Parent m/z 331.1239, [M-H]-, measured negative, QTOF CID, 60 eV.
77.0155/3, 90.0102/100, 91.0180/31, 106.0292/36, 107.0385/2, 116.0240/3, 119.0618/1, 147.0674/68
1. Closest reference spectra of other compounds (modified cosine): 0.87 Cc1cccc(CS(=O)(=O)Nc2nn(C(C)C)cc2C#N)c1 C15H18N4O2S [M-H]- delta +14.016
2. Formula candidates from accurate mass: C14H14F2N8 (+0.7 ppm), C16H20N4O2S (+1.4 ppm), C13H24N4O2S2 (-8.7 ppm), C12H22F2O8 (+8.7 ppm); 63 CHNOPSFCl formulas within 10 ppm
3. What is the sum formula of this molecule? C16H20N4O2S
4. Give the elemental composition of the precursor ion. C16H19N4O2S-
5. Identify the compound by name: N-(1-tert-butyl-4-cyano-1H-pyrazol-3-yl)-1-(3-methylphenyl)methanesulfonamide
6. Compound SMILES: Cc1cccc(CS(=O)(=O)Nc2nn(C(C)(C)C)cc2C#N)c1
